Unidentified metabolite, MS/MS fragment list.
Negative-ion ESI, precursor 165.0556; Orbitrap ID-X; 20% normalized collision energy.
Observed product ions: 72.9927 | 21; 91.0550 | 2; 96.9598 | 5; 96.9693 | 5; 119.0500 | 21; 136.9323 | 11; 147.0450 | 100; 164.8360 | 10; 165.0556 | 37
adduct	[M-H]-
neutral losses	H2O (water) to 147.0450; CH2O2 (formic acid (or H2O + CO)) to 119.0500; C7H8 (toluene) to 72.9927
formula	C9H10O3
class	Phenylpropanoids and polyketides / Phenylpropanoic acids
groups	carboxylic acid; alcohol; benzene ring
smiles	O=C(O)C(O)Cc1ccccc1
name	DL-3-Phenyllactic acid
reported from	Grosmannia huntii, Grosmannia crassivaginata
